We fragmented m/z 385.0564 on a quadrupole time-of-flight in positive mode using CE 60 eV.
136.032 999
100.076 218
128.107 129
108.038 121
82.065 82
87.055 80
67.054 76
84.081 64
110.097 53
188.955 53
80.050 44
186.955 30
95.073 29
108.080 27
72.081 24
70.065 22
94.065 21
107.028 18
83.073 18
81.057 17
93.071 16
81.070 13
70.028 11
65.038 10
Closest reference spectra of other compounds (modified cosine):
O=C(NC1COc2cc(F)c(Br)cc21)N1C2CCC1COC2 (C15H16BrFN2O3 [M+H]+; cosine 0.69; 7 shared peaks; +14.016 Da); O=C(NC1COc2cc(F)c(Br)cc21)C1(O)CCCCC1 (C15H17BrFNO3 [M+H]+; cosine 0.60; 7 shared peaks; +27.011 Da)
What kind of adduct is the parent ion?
[M+H]+
Which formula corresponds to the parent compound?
C16H18BrFN2O3
Ring/double-bond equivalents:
8
SMILES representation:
O=C(NC1COc2cc(F)c(Br)cc21)N1CCOCC2(CC2)C1
